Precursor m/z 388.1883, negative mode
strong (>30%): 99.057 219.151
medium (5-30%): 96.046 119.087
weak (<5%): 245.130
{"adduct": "[M+HCOO]-", "neutral_mass": "343.1896", "formula": "C19H25N3O3", "smiles": "CC(NC(=O)CNC(=O)NCc1ccco1)C(C)(C)c1ccccc1", "instrument": "Bruker timsTOF Pro 2", "collision_energy": "40 eV", "ccs": "194.8"}
